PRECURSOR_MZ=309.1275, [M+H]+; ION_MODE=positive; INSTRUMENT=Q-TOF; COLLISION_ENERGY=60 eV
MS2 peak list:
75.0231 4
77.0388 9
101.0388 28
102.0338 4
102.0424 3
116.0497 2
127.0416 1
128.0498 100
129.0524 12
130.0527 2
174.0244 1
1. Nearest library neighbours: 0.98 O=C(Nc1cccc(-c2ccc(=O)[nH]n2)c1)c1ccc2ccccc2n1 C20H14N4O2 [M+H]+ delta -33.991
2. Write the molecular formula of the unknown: C15H20N2O3S
3. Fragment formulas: 128.0498 C9H6N+; 77.0388 C6H5+
4. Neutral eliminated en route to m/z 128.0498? C6H15NO3S
5. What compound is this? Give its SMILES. CC(C)CC(CO)NS(=O)(=O)c1cccc2cccnc12
6. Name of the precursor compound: N-(1-hydroxy-4-methylpentan-2-yl)quinoline-8-sulfonamide
